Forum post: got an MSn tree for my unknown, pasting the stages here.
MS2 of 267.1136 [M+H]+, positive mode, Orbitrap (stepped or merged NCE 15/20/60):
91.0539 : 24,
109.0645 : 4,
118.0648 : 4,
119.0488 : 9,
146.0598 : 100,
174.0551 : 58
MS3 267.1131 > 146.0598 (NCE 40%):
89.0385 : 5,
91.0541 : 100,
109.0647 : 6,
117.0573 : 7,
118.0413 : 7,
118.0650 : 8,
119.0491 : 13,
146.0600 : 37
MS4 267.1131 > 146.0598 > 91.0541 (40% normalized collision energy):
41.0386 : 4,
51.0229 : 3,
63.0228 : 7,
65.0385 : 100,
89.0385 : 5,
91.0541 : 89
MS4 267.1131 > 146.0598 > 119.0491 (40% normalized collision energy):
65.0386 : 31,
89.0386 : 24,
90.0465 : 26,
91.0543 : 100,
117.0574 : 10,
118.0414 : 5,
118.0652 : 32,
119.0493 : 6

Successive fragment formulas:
C16H15N2O2+ -(C7H7NO)-> C9H8NO+ -(C2HNO)-> C7H7+
C16H15N2O2+ -(C7H7NO)-> C9H8NO+ -(CHN)-> C8H7O+
- Formula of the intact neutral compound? C16H14N2O2
- Molecular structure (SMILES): O=C(CN1Cc2ccccc2C1=O)Nc1ccccc1
